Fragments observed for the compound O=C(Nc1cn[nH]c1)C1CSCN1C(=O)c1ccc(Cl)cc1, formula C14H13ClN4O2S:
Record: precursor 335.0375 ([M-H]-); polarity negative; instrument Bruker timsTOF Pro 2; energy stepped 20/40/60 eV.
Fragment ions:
84.975 4 C3HOS-
108.020 11 C4H2N3O-
111.000 6 C6H4Cl-
134.036 16 C6H4N3O-
168.024 100 C6H6N3OS-
170.968 17
180.022 9 C9H7ClNO-
194.002 6 C9H5ClNO2-
197.979 16 C8H5ClNOS-
220.028 26
289.050 22 C13H10ClN4O2-
335.038 40 C14H12ClN4O2S-
Collision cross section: 176.7
